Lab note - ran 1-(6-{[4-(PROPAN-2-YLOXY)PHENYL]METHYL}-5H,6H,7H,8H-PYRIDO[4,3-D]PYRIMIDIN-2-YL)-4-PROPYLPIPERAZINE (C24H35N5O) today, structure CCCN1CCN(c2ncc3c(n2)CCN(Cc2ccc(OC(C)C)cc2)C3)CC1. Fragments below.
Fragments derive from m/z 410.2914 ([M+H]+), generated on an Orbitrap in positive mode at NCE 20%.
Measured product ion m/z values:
107.0490, 17 <C7H7O+>
148.0869, 3 <C8H10N3+>
149.0960, 37 <C10H13O+>
233.1762, 61 <C13H21N4+>
260.1870, 4 <C14H22N5+>
325.2029, 4 <C19H25N4O+>
410.2913, 100 <C24H36N5O+>
